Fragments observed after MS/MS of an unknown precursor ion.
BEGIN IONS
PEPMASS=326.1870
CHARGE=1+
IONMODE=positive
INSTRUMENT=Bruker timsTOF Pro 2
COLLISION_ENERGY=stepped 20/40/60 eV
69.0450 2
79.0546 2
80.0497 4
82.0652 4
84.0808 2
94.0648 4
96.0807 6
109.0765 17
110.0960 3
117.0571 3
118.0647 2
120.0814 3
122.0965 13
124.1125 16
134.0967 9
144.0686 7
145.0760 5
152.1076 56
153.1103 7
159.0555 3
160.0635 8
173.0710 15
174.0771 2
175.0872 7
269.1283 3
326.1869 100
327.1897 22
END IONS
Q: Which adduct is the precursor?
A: [M+H]+
Q: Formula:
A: C19H23N3O2
Q: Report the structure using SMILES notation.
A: COc1ccc(NC(=O)C2CCN(C3CC3)CC2)c2cccnc12
